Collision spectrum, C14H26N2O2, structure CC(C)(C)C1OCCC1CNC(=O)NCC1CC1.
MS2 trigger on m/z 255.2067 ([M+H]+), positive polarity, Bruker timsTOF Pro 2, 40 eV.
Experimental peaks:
70.066 / 3.8 = C4H8N+; 71.050 / 6.2 = C4H7O+; 72.082 / 6.4 = C4H10N+; 77.039 / 4.5; 79.055 / 21.8 = C6H7+; 81.070 / 100.0 = C6H9+; 83.086 / 7.5 = C6H11+; 84.082 / 6.5 = C5H10N+; 85.040 / 8.2 = C3H5N2O+; 85.065 / 31.8 = C5H9O+; 93.070 / 6.6 = C7H9+; 95.086 / 25.8 = C7H11+; 97.102 / 27.3 = C7H13+; 123.117 / 42.7 = C9H15+; 127.087 / 10.2 = C6H11N2O+; 140.144 / 24.8 = C9H18N+; 141.128 / 3.4 = C9H17O+; 142.122 / 3.6 = C8H16NO+; 158.155 / 42.6 = C9H20NO+
CCS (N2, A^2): 162.1
